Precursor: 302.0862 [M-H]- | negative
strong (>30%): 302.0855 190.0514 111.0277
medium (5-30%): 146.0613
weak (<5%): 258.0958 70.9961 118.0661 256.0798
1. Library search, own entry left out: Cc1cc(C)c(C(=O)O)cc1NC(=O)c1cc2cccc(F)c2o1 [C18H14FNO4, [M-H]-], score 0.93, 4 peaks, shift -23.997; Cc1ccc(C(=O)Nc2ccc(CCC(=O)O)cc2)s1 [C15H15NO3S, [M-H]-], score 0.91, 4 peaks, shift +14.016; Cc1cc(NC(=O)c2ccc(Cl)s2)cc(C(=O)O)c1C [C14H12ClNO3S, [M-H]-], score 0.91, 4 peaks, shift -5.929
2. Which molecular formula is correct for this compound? C16H17NO3S
3. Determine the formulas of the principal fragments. 190.0514 C10H8NO3-, 146.0613 C9H8NO-, 111.0277 C6H7S-
4. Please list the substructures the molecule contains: carboxylic acid, amide, benzene ring, thiophene
5. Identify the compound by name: 3-[3-(3,5-dimethylthiophene-2-amido)phenyl]propanoic acid
6. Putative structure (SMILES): Cc1cc(C)c(C(=O)Nc2cccc(CCC(=O)O)c2)s1
7. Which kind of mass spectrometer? Bruker timsTOF Pro 2
8. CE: stepped 20/40/60 eV
9. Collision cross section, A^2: 173.6
